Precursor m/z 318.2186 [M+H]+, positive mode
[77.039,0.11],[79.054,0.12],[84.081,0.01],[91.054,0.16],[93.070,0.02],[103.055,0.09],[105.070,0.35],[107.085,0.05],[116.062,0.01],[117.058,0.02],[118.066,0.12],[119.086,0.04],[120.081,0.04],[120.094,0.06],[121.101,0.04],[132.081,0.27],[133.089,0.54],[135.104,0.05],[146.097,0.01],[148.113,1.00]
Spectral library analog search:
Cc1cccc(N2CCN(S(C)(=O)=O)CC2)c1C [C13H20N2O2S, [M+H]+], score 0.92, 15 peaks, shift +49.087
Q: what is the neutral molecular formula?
C18H27N3O2
Write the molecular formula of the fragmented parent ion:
C18H28N3O2+
Product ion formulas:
148.113 C10H14N+; 133.089 C9H11N+; 132.081 C9H10N+; 105.070 C8H9+; 91.054 C7H7+
Characteristic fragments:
77.039 = phenyl
What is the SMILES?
CC(=O)N1CCC(NC(=O)CN(C)c2cc(C)cc(C)c2)CC1
Instrument:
Bruker timsTOF Pro 2
CE:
60 eV
CCS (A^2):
179.7
